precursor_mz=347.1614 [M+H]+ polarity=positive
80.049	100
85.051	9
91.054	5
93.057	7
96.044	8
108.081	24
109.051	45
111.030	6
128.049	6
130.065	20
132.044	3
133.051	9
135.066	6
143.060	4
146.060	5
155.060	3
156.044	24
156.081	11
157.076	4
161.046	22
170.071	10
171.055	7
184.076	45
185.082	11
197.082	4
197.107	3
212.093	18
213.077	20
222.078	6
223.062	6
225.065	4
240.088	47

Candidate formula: C19H18N6O. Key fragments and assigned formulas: 240.088 C12H10N5O+, 184.076 C12H10NO+, 80.049 C5H6N+. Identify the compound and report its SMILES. CC1=C(C(=O)Nc2ccccc2C)C(c2cccnc2)n2ncnc2N1. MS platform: Orbitrap ID-X. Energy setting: NCE 60%.
